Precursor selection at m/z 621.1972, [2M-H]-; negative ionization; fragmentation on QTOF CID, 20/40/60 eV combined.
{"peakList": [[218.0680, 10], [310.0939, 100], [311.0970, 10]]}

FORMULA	C15H13N5O3
FRAGMENTS	310.0939 C15H12N5O3-; 218.0680 C9H8N5O2-
SMILES	Cc1cn2c3c(=O)[nH]c(=O)n(C)c3nc2n1-c1cccc(O)c1
NAME	8-(3-hydroxyphenyl)-1,7-dimethyl-1H,2H,3H,4H,8H-imidazo[1,2-g]purine-2,4-dione
